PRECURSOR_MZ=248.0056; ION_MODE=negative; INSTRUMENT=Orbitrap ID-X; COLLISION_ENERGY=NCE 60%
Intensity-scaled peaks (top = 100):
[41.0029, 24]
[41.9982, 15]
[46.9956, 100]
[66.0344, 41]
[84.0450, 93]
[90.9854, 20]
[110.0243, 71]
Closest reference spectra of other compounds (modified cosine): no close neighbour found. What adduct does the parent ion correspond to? [M-H]-. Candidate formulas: C8H11NO4S2 (-0.3 ppm), C6H5F2N5O2S (-1.3 ppm), C9H10ClFNO2P (+2.8 ppm), C8H9ClFN3OS (-4.1 ppm); 16 CHNOPSFCl formulas within 5 ppm. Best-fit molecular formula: C8H11NO4S2. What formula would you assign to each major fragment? 110.0243 C5H4NO2-, 84.0450 C4H6NO-, 66.0344 C4H4N-, 46.9956 CH3S-, 41.0029 C2HO-. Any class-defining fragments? 41.9982 = cyanate. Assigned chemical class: Organic acids and derivatives > Carboxylic acids and derivatives > Amino acids, peptides, and analogues. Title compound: Erdosteine. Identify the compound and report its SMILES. O=C(O)CSCC(=O)NC1CCSC1=O.
